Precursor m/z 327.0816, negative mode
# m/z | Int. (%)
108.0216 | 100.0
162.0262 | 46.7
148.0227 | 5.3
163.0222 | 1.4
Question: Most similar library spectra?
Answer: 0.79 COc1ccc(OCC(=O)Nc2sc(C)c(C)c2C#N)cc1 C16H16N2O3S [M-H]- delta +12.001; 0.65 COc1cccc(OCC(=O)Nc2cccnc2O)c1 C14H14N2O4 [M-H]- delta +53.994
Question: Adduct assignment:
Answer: [M-H]-
Question: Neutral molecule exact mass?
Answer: 328.0882
Question: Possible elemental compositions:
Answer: C11H22Cl2N4OS (-0.8 ppm), C17H16N2O3S (+2.2 ppm), C12H17ClN6OS (+4.8 ppm); 78 CHNOPSFCl formulas within 10 ppm
Question: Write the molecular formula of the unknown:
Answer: C17H16N2O3S
Question: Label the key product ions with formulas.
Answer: 162.0262 C8H6N2S-; 148.0227 C8H6NS-; 108.0216 C6H4O2-
Question: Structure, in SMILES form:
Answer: COc1ccc(OCC(=O)Nc2nc3ccc(C)cc3s2)cc1
Question: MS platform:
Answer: Bruker timsTOF Pro 2
Question: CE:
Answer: 60 eV
Question: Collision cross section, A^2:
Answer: 184.8
